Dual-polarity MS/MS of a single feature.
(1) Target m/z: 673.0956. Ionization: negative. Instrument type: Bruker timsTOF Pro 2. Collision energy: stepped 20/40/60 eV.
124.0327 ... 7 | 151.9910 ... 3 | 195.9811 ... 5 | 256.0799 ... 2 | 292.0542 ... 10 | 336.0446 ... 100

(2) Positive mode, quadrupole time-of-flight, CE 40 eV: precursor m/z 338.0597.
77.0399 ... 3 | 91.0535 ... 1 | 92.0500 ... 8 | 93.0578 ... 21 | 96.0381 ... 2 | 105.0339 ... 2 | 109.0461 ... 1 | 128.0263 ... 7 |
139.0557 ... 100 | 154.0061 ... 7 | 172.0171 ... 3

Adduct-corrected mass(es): 337.0514 from 673.0956 as [2M-H]-, 337.0524 from 338.0597 as [M+H]+.
What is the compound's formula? C16H13ClFNO4. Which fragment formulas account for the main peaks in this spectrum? from the [M+H]+ precursor, 139.0557 C8H8FO+, 128.0263 C6H7ClN+, 93.0578 C6H7N+, 92.0500 C6H6N+. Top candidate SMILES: COc1ccc(CC(=O)Nc2ccc(C(=O)O)c(Cl)c2)cc1F.
